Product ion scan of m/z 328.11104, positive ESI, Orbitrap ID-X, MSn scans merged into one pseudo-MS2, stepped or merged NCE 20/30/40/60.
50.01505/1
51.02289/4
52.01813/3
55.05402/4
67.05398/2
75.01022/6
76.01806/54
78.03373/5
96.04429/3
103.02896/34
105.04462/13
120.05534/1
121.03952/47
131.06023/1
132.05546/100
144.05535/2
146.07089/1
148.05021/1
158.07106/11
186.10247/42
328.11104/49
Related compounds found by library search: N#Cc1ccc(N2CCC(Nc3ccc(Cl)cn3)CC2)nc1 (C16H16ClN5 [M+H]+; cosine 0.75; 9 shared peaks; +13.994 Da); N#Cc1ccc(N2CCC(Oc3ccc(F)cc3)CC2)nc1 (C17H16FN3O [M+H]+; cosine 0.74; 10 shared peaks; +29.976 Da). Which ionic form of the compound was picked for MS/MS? [M+H]+. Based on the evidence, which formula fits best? C17H17N3O2S. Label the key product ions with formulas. 186.10247 C11H12N3+, 132.05546 C7H6N3+, 105.04462 C6H5N2+, 103.02896 C6H3N2+, 76.01806 C5H2N+. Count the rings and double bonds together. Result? 11. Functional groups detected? sulfone, nitrile, benzene ring, pyridine, piperidine. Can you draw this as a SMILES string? N#Cc1cccc(N2CCC(S(=O)(=O)c3ccccc3)CC2)n1.
